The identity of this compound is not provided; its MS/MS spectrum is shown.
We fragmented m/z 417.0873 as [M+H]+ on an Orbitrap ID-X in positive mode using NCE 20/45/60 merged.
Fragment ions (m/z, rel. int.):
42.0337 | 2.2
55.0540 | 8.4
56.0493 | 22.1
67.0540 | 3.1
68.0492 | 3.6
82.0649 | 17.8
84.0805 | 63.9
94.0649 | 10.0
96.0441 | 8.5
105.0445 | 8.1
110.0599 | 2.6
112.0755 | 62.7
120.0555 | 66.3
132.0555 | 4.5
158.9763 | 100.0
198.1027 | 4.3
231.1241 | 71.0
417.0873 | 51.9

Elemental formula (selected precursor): C20H19Cl2N4O2+
How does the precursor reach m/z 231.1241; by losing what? C8H4Cl2O
Elemental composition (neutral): C20H18Cl2N4O2
Number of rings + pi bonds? 13
Which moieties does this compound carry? amide; benzene ring; pyridine; piperidine; aryl chloride
Compound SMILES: O=C(Cc1ccc(Cl)c(Cl)c1)N1CCC(c2nc(-c3ccccn3)no2)CC1
